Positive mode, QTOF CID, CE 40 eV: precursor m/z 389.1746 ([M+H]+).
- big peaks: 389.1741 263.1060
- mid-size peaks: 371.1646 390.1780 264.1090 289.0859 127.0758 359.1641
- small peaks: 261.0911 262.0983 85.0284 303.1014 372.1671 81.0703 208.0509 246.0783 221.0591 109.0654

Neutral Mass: 388.1666
Formula: C20H25ClN4O2
Smiles: O=C(CCC1CCCO1)Nc1ccc(Cl)c(-c2nnc3n2CCCCC3)c1
Name: N-(4-chloro-3-{5H,6H,7H,8H,9H-[1,2,4]triazolo[4,3-a]azepin-3-yl}phenyl)-3-(oxolan-2-yl)propanamide
